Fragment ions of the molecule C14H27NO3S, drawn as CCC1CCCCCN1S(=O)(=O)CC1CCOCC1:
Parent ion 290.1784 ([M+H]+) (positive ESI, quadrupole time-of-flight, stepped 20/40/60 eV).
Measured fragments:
mz:69.070 intensity:8.8, mz:70.066 intensity:2.0, mz:77.039 intensity:2.1, mz:79.054 intensity:9.8, mz:81.070 intensity:25.8, mz:84.081 intensity:2.9, mz:98.097 intensity:2.2, mz:99.081 intensity:39.5, mz:126.128 intensity:2.1, mz:128.144 intensity:4.4, mz:140.145 intensity:2.0, mz:163.043 intensity:100.0, mz:165.040 intensity:6.2, mz:226.217 intensity:3.2, mz:290.179 intensity:10.7
Ion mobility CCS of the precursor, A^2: 167.4
